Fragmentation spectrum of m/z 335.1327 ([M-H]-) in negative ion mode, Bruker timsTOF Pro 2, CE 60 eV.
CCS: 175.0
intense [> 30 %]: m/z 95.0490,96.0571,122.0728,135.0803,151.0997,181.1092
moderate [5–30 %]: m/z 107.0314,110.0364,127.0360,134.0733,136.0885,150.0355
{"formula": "C16H18F2N4O2", "smiles": "Cc1nnc(C2OCCC2CNC(=O)Cc2ccc(F)cc2F)[nH]1"}
